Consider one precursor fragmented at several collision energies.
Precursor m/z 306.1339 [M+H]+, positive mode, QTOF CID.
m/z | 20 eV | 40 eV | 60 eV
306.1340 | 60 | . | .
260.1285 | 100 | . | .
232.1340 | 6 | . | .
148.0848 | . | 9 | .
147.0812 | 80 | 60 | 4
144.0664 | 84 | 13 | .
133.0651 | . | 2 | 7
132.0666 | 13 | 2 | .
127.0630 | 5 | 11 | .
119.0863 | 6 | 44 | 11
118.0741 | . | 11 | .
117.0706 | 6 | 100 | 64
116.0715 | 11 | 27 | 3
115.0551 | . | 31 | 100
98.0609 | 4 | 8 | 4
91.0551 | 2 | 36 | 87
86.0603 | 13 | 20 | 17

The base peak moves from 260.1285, C15H18NO3+, at the lowest energy to 115.0551, C9H7+, at the highest.
{"formula": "C16H19NO5", "smiles": "O=C(O)C1COCCN1C(=O)COc1ccc2c(c1)CCC2"}
